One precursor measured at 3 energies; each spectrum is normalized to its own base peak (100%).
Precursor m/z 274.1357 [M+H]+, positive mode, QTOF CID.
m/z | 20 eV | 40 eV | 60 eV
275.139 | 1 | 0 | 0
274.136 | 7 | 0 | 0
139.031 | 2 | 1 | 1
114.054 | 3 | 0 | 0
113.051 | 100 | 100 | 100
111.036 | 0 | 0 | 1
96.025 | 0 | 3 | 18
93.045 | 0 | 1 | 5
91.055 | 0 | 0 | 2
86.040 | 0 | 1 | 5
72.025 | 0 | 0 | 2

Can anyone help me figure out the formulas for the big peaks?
113.051 C5H6FN2+, 96.025 C5H3FN+
Formula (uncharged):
C15H16FN3O
Assigned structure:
O=C(NCCCc1ccccc1)Nc1ccncc1F
